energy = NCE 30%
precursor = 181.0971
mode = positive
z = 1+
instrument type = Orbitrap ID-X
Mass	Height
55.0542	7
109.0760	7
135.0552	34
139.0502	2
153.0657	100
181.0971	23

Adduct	[M+H]+
Neutral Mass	180.0899
Formula	C9H12N2O2
Fragments	153.0657 C7H9N2O2+; 135.0552 C7H7N2O+; 109.0760 C6H9N2+; 55.0542 C4H7+
Smiles	Cn1cc(C(=O)O)c(C2CCC2)n1
